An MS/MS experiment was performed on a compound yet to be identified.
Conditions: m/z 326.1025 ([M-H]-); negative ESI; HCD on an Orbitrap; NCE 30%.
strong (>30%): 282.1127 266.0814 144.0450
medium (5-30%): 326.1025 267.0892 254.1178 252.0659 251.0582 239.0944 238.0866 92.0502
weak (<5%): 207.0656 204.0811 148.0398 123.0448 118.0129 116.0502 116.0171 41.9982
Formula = C18H17NO5
Name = tranilast
Smiles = COc1ccc(C=CC(=O)Nc2ccccc2C(=O)O)cc1OC
